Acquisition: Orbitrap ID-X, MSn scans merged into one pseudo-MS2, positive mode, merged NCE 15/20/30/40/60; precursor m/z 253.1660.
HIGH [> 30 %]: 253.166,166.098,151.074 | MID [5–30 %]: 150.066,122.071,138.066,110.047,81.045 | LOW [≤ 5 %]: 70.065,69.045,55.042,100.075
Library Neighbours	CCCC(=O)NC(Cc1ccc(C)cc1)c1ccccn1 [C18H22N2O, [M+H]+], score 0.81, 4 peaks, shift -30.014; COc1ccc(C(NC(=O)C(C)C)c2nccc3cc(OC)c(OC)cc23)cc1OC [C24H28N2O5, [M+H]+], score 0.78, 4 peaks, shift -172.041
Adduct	[M+H]+
Neutral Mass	252.1586
Formula	C12H20N4O2
Smiles	COc1c(C)ncnc1N1CCN(CCO)CC1
